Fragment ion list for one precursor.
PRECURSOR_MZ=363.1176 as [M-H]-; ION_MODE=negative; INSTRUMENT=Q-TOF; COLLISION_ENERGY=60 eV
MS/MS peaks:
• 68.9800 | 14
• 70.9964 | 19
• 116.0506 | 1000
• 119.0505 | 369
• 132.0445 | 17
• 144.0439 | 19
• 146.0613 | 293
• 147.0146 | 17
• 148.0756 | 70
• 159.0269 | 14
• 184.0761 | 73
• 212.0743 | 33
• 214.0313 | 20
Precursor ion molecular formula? C21H19N2O2S-
Peak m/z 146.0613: C9H8NO-
What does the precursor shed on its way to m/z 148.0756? C12H9NOS
State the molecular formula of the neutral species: C21H20N2O2S
Structure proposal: O=C(Cc1csc(Cc2ccccc2)n1)N1CCc2ccc(O)cc2C1
